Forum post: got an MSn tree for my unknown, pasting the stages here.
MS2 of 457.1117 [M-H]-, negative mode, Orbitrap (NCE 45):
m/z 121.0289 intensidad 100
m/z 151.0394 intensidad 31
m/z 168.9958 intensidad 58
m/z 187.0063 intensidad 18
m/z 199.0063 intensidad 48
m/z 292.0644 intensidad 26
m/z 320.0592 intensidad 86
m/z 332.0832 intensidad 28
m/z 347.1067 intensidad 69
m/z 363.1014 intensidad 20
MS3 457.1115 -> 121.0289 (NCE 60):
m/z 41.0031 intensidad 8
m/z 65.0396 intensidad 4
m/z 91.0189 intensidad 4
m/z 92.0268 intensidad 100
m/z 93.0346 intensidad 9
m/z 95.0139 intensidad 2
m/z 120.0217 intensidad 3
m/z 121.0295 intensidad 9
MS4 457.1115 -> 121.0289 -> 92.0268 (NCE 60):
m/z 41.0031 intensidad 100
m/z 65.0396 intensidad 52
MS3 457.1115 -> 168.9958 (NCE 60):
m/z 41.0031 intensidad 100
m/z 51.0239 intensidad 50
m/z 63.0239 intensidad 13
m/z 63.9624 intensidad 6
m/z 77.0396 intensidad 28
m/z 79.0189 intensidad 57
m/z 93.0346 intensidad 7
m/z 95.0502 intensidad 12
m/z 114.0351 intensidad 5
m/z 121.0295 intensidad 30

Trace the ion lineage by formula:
C19H25N2O7S2- -(C12H20N2O5S2)-> C7H5O2- -(CHO)-> C6H4O-
C19H25N2O7S2- -(C12H20N2O4S)-> C7H5O3S-
formula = C19H26N2O7S2
smiles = CCN(CC)S(=O)(=O)c1ccc(OC)c(NS(=O)(=O)c2cc(OC)ccc2OC)c1
